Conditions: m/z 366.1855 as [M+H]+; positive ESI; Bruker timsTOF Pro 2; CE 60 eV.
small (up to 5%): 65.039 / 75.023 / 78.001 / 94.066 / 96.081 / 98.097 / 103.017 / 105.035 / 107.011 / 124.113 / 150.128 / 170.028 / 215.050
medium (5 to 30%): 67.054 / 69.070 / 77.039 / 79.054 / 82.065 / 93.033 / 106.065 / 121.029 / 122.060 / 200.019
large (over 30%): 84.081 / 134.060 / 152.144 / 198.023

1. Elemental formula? C18H27N3O3S
2. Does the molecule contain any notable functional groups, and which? amide, tertiary amine, sulfonamide, benzene ring, piperidine
3. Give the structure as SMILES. CNS(=O)(=O)c1ccc(C(=O)NC2CCN(C3CCCC3)CC2)cc1
